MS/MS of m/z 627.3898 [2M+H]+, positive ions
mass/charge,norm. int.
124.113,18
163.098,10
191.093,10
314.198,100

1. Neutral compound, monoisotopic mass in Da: 313.1903
2. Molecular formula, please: C17H23N5O
3. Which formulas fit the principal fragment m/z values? 314.198 C17H24N5O+, 163.098 C8H11N4+, 124.113 C8H14N+
4. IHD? 9
5. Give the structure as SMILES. C1CCC2(c3nc(-c4ccc(N(C)C)cn4)no3)CCNC2C1
6. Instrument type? Bruker timsTOF Pro 2
7. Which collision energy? 40 eV
8. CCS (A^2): 252.8
